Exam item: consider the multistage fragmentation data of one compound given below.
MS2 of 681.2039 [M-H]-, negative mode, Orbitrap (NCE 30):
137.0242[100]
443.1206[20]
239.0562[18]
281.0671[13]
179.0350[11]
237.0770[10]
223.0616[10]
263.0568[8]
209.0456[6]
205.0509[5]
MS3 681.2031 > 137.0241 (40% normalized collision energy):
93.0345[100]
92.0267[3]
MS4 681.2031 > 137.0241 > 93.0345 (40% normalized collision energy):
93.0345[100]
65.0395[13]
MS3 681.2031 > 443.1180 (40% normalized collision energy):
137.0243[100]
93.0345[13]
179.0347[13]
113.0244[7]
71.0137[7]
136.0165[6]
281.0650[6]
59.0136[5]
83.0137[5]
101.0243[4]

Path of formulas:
C31H37O17- -(C24H32O14)-> C7H5O3- -(CO2)-> C6H5O-
C31H37O17- -(C12H14O5)-> C19H23O12-
{"formula": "C31H38O17", "name": "Tenuifoliside A", "smiles": "O(CC1OC(OC2(CO)OC(CO)C(O)C2OC(=O)C=Cc2cc(OC)c(OC)c(OC)c2)C(O)C(O)C1O)C(=O)c1ccc(O)cc1"}
